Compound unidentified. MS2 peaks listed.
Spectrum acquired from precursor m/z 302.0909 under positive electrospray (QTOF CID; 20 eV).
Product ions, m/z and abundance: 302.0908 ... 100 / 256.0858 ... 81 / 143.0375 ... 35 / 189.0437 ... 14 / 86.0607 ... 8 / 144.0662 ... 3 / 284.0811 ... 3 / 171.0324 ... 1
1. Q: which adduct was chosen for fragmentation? [M+H]+
2. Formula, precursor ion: C12H17ClN3O4+
3. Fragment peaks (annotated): 256.0858 C11H15ClN3O2+, 144.0662 C6H10NO3+, 143.0375 C6H8ClN2+, 86.0607 C4H8NO+
4. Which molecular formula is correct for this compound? C12H16ClN3O4
5. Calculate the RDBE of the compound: 6
6. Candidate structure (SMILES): Cc1nn(CC(=O)N2CCOCC2C(=O)O)c(C)c1Cl
7. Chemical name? 4-[2-(4-chloro-3,5-dimethyl-1H-pyrazol-1-yl)acetyl]morpholine-3-carboxylic acid
